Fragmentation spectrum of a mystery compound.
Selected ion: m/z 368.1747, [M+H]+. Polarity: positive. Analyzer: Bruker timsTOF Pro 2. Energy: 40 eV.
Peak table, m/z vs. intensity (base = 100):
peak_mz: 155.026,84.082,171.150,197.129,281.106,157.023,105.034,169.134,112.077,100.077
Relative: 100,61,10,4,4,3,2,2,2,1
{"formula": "C18H26ClN3O3", "smiles": "COc1ccc(CNC(=O)N2CCCC2CN2CCOCC2)cc1Cl", "name": "N-[(3-chloro-4-methoxyphenyl)methyl]-2-[(morpholin-4-yl)methyl]pyrrolidine-1-carboxamide"}
